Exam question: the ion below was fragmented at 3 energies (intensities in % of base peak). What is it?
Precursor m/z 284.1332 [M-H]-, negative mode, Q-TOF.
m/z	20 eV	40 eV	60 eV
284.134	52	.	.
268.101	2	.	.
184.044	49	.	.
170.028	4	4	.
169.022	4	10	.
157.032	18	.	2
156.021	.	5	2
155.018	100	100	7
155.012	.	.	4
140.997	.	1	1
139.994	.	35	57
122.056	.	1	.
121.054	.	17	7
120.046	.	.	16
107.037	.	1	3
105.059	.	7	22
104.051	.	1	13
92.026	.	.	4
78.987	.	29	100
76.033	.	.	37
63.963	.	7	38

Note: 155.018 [C7H7O2S-] is the top peak at low CE, replaced by 78.987 [CH3O2S-] once the energy is high.
{"fragments": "184.044 C8H10NO2S-, 157.032 C7H9O2S-, 155.018 C7H7O2S-, 139.994 C6H4O2S-, 105.059 C7H7N-, 104.051 C7H6N-, 78.987 CH3O2S-, 76.033 C6H4-", "formula": "C14H23NO3S", "smiles": "CCC(C)C(C)(O)CNc1ccc(S(C)(=O)=O)cc1", "name": "1-[(4-methanesulfonylphenyl)amino]-2,3-dimethylpentan-2-ol"}
